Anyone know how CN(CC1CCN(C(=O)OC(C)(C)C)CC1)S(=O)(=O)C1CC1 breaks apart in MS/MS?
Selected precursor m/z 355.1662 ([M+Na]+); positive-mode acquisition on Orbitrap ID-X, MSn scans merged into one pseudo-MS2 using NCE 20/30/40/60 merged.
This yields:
mz,intensity
66.034,29
70.065,310
79.021,45
93.045,73
97.010,50
98.096,40
111.055,30
120.055,22
132.056,48
133.063,559
162.102,858
194.064,36
233.131,67
255.114,473
299.104,999
